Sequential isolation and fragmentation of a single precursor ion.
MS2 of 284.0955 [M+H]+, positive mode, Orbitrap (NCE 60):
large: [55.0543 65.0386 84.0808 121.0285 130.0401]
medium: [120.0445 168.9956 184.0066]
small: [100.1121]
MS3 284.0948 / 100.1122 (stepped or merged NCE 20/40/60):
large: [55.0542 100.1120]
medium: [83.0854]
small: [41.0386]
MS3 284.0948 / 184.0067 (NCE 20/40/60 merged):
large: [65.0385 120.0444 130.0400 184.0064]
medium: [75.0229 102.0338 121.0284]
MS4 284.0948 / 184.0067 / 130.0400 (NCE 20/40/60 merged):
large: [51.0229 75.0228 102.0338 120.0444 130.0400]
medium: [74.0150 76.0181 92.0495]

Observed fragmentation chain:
C13H18NO4S+, minus C7H4O4S gives C6H14N+
C13H18NO4S+, minus C6H12O gives C7H6NO3S+
Question: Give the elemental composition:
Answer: C13H17NO4S
Question: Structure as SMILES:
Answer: CC1CCCCN1S(=O)(=O)c1ccccc1C(=O)O
